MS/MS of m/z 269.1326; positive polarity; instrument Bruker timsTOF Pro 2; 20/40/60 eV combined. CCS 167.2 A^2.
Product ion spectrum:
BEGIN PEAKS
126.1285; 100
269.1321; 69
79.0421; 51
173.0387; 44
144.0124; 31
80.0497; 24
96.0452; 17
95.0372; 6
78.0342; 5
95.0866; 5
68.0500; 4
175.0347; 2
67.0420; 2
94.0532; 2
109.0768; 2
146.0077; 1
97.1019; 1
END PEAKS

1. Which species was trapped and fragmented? [M+H]+
2. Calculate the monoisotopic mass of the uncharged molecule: 268.1245
3. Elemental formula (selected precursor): C13H21N2O2S+
4. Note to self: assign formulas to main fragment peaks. 173.0387 C6H9N2O2S+, 144.0124 C5H6NO2S+, 126.1285 C8H16N+, 95.0866 C7H11+, 80.0497 C5H6N+, 79.0421 C5H5N+, 78.0342 C5H4N+, 68.0500 C4H6N+
5. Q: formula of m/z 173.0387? C6H9N2O2S+
6. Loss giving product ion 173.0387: C7H12
7. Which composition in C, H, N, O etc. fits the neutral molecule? C13H20N2O2S
8. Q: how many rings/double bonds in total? 5
9. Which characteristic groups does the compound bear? sulfonamide; pyridine
10. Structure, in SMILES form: CC1CCC(N(C)S(=O)(=O)c2cccnc2)CC1
